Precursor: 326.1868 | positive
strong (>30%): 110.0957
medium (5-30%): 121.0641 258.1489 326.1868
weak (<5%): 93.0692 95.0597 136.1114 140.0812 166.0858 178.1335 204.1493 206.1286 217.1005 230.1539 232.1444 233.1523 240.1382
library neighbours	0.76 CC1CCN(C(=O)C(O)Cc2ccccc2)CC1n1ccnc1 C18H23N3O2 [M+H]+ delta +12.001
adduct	[M+H]+
formula	C19H23N3O2
fragments	258.1489 C16H20NO2+, 230.1539 C15H20NO+, 178.1335 C10H16N3+
smiles	CC(Oc1ccccc1)C(=O)N1C2CCC1CC(n1cccn1)C2
instrument	Orbitrap ID-X
collision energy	NCE 30%
